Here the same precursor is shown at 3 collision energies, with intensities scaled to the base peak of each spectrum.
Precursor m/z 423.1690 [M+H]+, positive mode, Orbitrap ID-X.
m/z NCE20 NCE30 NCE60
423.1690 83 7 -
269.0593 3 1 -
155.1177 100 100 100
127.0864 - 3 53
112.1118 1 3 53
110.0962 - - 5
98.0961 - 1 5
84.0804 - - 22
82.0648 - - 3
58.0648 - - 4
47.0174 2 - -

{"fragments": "155.1177 C8H15N2O+; 127.0864 C6H11N2O+; 112.1118 C7H14N+; 84.0804 C5H10N+", "formula": "C19H26N4O5S", "name": "N-[(1-ETHYLPYRROLIDIN-2-YL)METHYL]-3-[2-(4-METHOXYBENZENESULFONYL)ETHYL]-1,2,4-OXADIAZOLE-5-CARBOXAMIDE", "smiles": "c1cc(S(=O)(=O)CCc2noc(C(=O)NCC3CCCN3CC)n2)ccc1OC"}
